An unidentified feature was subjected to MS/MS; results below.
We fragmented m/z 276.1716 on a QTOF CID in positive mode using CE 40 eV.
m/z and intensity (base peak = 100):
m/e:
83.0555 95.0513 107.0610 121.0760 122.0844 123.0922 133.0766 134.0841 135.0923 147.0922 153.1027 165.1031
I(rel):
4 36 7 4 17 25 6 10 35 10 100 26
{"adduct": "[M+H]+", "formula": "C15H21N3O2", "smiles": "Cn1ccnc1C1OCCC1CNC(=O)C=C1CCC1"}
